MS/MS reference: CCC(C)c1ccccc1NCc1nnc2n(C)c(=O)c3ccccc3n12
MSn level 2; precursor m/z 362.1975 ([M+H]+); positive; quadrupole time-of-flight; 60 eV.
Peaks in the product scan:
m/z 132.0818 intensidad 100 [C9H10N+]
m/z 116.0503 intensidad 67 [C8H6N+]
m/z 144.0453 intensidad 59
m/z 201.0778 intensidad 47 [C10H9N4O+]
m/z 147.1050 intensidad 21 [C10H13N+]
m/z 132.0451 intensidad 20
m/z 120.0818 intensidad 18 [C8H10N+]
m/z 130.0298 intensidad 17
m/z 89.0391 intensidad 14 [C7H5+]
m/z 186.0545 intensidad 14 [C9H6N4O+]
m/z 130.0658 intensidad 13 [C9H8N+]
